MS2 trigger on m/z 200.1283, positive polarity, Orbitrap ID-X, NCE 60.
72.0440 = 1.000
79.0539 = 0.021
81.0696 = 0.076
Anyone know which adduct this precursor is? [M+H]+
Possible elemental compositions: C10H17NO3 (+0.9 ppm)
What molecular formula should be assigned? C10H17NO3
Assign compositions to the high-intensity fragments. 81.0696 C6H9+, 72.0440 C3H6NO+
Deduced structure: CN(C)C(=O)C1CCC(C(=O)O)CC1
